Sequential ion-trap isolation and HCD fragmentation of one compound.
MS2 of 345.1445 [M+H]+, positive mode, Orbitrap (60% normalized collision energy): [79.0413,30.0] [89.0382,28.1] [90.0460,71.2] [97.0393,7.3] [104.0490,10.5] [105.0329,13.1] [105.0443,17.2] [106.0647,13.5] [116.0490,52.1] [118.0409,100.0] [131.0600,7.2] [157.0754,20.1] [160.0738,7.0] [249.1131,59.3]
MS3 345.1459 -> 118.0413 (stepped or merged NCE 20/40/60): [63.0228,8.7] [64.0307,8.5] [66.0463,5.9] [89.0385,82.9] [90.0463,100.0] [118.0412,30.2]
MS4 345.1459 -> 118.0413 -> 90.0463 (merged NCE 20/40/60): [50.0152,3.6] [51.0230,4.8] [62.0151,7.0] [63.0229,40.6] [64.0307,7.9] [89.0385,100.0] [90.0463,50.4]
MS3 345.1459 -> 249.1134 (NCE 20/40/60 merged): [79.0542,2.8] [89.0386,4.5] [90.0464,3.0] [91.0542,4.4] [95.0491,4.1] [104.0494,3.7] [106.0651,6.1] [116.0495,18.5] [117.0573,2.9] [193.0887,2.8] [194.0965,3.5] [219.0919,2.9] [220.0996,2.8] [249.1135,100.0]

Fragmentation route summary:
C19H17N6O+ -(C11H11N6)-> C8H6O+ -(CO)-> C7H6+
C19H17N6O+ -(C4H4N2O)-> C15H13N4+
{"formula": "C19H16N6O", "smiles": "O=C(Nc1cc(-c2ccncc2)[nH]n1)c1ccc(Cn2cccn2)cc1"}
